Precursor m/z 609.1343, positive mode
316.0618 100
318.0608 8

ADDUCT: [2M+Na]+
FORMULA: C14H15NO4S
PRECURSOR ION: C28H30N2NaO8S2+
FRAGMENTS: 316.0618 C14H15NNaO4S+
INSTRUMENT: Bruker timsTOF Pro 2
COLLISION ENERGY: 20/40/60 eV combined
CCS: 227.7
